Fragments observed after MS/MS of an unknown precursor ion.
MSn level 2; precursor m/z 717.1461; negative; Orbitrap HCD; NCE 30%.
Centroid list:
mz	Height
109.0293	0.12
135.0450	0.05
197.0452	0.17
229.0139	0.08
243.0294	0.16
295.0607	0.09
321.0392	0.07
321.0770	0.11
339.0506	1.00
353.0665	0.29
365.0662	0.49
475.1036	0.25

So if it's [M-H]-, the molecule itself is 717.1461 + 1.0073 = 718.1534 Da.
How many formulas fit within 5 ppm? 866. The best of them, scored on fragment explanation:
C36H30O16 0.0 ppm, 100%
C38H27FN4O8S 0.0 ppm, 100%
C32H35ClN4O9S2 0.0 ppm, 100%
C34H23F5N8O3S 0.0 ppm, 100%
C32H26F4N4O11 -0.1 ppm, 100%
Tie-break: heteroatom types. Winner C36H30O16 (0.0 ppm, RDBE 22); runner-up C32H26F4N4O11 needs more element kinds.
Fragment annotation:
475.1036 C26H19O9-, loss of C10H10O7
365.0662 C20H13O7-, loss of C16H16O9
353.0665 C19H13O7-, loss of C17H16O9
339.0506 C18H11O7-, loss of C18H18O9
197.0452 C9H9O5-, loss of C27H20O11
Q: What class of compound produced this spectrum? Aryltetralin lignans
Everything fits Rabdosiin, C36H30O16, SMILES O=C(OC(Cc1ccc(O)c(O)c1)C(=O)O)C1=Cc2cc(O)c(O)cc2C(c2ccc(O)c(O)c2)C1C(=O)OC(Cc1ccc(O)c(O)c1)C(=O)O.
